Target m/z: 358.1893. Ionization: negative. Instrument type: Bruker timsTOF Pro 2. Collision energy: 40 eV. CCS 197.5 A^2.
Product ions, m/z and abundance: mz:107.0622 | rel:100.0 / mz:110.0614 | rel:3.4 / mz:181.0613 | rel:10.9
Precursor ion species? [M-H]-
Mass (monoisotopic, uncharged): 359.1957
Formula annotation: C18H25N5O3
What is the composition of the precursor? C18H24N5O3-
What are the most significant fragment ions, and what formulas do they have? 110.0614 C6H8NO-; 107.0622 C6H7N2-
Ring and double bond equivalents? 9
Substructure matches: urea; pyridine
Q: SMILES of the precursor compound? Cc1cnccc1NC(=O)NC(c1nc(C(C)C)no1)C1CCOCC1
